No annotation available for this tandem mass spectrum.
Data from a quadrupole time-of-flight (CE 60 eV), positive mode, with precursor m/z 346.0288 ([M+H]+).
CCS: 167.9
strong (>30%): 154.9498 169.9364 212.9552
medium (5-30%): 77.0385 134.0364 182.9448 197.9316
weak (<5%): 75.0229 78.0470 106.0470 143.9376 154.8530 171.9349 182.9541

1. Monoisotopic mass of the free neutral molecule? 345.0212
2. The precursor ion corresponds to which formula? C13H17BrNO5+
3. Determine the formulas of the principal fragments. 212.9552 C8H6BrO2+; 169.9364 C6H3BrO+; 154.9498 C6H4Br+
4. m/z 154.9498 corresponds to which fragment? C6H4Br+
5. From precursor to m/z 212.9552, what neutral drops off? C5H11NO3
6. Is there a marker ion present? 77.0385 = phenyl
7. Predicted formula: C13H16BrNO5
8. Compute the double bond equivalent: 6
9. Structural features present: ester, amide, alcohol, methoxy, benzene ring, aryl bromide
10. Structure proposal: C(=O)(OC)C(C)(O)CNC(=O)c1ccc(Br)cc1OC
